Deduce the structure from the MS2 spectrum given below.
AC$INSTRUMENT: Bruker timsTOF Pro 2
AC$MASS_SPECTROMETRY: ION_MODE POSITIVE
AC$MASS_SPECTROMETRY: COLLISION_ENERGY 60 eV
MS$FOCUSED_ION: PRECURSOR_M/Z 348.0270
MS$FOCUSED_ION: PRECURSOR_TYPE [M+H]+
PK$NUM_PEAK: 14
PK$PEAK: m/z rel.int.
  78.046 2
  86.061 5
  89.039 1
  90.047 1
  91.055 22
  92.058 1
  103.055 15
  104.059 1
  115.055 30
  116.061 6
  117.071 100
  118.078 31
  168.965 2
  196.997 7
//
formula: C13H18BrNO3S
smiles: Cc1cc(C)c(Br)c(C)c1S(=O)(=O)N1CCOCC1
